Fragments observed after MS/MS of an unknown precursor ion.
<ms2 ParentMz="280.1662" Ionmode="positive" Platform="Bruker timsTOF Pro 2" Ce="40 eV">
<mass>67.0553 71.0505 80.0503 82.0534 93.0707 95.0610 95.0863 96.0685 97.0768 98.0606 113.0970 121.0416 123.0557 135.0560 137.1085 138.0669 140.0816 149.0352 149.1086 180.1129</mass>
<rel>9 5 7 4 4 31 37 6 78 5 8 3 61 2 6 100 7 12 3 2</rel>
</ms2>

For [M+H]+ the neutral molecule weighs 280.1662 - 1.0073 = 279.1589.
A 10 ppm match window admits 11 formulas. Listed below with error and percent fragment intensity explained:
C14H21N3O3 +2.3 ppm, 98%
C12H23F2N3S +3.0 ppm, 46%
C8H22N7O2P +6.0 ppm, 54%
C12H18FN7 -6.6 ppm, 49%
Top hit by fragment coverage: C14H21N3O3 [+2.3 ppm, RDBE 6]
Reading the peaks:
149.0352 C7H5N2O2+, loss of C7H17NO
138.0669 C6H8N3O+, loss of C8H14O2
123.0557 C6H7N2O+, loss of C8H15NO2
97.0768 C5H9N2+, loss of C9H13NO3
95.0863 C7H11+, loss of C7H11N3O3
95.0610 C5H7N2+, loss of C9H15NO3
67.0553 C5H7+, loss of C9H15N3O3
Here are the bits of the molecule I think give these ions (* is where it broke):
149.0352 *C(=O)Nc1cc(C(*)=O)n(C)c1
138.0669 *Nc1cc(C(N)=O)n(C)c1
123.0557 *c1cc(C(N)=O)n(C)c1
97.0768 *Nc1cc(*)n(C)c1
What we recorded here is 4-(2-ethyloxane-3-amido)-1-methyl-1H-pyrrole-2-carboxamide, with formula C14H21N3O3 and SMILES CCC1OCCCC1C(=O)Nc1cc(C(N)=O)n(C)c1.
Stereoisomers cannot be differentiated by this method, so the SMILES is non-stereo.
